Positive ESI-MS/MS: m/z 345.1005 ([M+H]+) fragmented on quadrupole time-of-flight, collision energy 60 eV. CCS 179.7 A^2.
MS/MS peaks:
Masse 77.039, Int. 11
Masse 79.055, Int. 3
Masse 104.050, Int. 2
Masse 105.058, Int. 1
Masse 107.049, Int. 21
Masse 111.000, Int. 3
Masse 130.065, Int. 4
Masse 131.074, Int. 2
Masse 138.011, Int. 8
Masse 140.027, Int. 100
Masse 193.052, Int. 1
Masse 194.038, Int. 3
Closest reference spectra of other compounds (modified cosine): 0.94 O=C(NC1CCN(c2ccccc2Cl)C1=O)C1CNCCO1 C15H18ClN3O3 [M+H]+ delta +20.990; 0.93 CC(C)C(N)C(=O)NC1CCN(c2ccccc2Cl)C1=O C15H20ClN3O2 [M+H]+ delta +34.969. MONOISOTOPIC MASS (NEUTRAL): 344.0928. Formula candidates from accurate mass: C10H17N8O2PS (-0.2 ppm), C11H17ClN8OS (-0.7 ppm), C18H17ClN2O3 (+1.3 ppm), C16H16N4O3S (-3.2 ppm), C13H18Cl2N6O (+3.8 ppm); 92 CHNOPSFCl formulas within 10 ppm. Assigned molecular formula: C18H17ClN2O3. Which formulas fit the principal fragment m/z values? 140.027 C7H7ClN+, 138.011 C7H5ClN+, 130.065 C9H8N+, 111.000 C6H4Cl+, 107.049 C7H7O+, 77.039 C6H5+. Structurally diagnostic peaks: 77.039 = phenyl. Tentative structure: O=C(Cc1cccc(O)c1)NC1CCN(c2ccccc2Cl)C1=O. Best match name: N-[1-(2-chlorophenyl)-2-oxopyrrolidin-3-yl]-2-(3-hydroxyphenyl)acetamide.
